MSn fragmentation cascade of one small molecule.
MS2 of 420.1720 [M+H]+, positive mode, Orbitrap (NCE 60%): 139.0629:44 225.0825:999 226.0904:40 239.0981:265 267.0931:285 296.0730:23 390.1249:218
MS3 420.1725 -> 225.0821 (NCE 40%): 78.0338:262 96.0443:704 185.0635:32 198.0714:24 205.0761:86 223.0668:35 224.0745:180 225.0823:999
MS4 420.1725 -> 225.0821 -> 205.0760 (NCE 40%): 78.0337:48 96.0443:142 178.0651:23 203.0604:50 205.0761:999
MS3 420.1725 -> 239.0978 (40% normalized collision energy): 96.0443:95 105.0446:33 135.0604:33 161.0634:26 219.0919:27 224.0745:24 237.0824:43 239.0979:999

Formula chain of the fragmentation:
C24H23FN3O3+ -(C10H13NO3)-> C14H10FN2+ -(FH)-> C14H9N2+
C24H23FN3O3+ -(C9H11NO3)-> C15H12FN2+
1. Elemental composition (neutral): C24H22FN3O3
2. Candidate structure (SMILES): COc1ccc(OC)c(NC(=O)CCc2c(-c3ccc(F)cc3)nc3ccccn23)c1
